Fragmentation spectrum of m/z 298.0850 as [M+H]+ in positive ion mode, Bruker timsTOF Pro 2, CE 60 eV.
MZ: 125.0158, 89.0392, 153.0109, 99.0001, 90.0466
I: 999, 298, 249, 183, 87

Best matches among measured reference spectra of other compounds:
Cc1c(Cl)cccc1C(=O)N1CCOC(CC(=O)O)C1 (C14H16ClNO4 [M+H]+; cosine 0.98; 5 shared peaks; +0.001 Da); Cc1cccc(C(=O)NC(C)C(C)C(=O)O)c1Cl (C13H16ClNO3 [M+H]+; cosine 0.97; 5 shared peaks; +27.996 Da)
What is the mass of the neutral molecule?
297.0768
Possible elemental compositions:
C10H17FNO6P (-0.1 ppm), C14H16ClNO4 (+3.2 ppm), C13H16NO5P (+3.8 ppm); 46 CHNOPSFCl formulas within 10 ppm
Elemental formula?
C14H16ClNO4
List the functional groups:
carboxylic acid; amide; alcohol; benzene ring; piperidine; aryl chloride
Report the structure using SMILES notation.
Cc1cccc(C(=O)N2CCC(O)(C(=O)O)CC2)c1Cl
